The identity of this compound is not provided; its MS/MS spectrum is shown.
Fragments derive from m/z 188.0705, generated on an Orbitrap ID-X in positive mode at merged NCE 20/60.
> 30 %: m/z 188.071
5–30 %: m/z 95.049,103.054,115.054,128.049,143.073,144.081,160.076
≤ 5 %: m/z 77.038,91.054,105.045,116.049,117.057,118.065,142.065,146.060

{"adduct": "[M+H]+", "neutral_mass": "187.0633", "fragments": "160.076 C10H10NO+, 144.081 C10H10N+, 143.073 C10H9N+, 142.065 C10H8N+, 128.049 C9H6N+, 77.038 C6H5+", "neutral_losses": "CO (carbon monoxide) to 160.076; CO2 (carbon dioxide) to 144.081; CH2O2 (formic acid (or H2O + CO)) to 142.065", "formula": "C11H9NO2", "groups": "carboxylic acid, benzene ring, pyridine", "smiles": "Cc1cc(C(=O)O)c2ccccc2n1"}
